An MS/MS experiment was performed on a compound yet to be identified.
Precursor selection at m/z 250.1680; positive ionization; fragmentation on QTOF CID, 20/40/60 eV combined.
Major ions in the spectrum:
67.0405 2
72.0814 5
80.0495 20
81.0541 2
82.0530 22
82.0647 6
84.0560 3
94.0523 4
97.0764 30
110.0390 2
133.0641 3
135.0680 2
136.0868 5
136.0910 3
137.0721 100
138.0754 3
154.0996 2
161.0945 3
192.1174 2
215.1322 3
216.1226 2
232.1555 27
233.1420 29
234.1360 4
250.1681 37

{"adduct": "[M+H]+", "formula": "C12H19N5O", "rdbe": "6", "smiles": "CC(C)c1cc(-c2nc(C(N)C(C)C)no2)n[nH]1", "name": "2-methyl-1-{5-[5-(propan-2-yl)-1H-pyrazol-3-yl]-1,2,4-oxadiazol-3-yl}propan-1-amine"}
